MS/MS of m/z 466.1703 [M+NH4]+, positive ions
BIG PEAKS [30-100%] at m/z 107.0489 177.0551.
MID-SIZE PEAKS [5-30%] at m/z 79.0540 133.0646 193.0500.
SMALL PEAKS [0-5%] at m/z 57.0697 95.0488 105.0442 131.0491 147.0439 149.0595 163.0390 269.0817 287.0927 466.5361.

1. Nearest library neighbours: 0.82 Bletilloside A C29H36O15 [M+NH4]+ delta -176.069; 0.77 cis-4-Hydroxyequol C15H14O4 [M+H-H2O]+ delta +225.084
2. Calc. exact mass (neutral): 448.1369
3. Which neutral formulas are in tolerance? C22H24O10 (-1.1 ppm), C18H26ClF5N2OS (-2.2 ppm), C15H30ClFN4O4S2 (-3.6 ppm); 146 CHNOPSFCl formulas within 5 ppm
4. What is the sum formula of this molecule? C22H24O10
5. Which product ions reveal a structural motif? 163.0390 = caffeoyl acylium
6. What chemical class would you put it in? Organooxygen compounds / Carbohydrates and carbohydrate conjugates
7. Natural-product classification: Shikimates and Phenylpropanoids; Phenylpropanoids (C6-C3); Cinnamic acids and derivatives
8. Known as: populoside
9. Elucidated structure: O=C(C=Cc1ccc(O)c(O)c1)OCc1ccccc1OC1OC(CO)C(O)C(O)C1O
10. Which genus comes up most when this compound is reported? Populus
11. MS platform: Orbitrap ID-X
12. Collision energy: NCE 20/45/60 merged
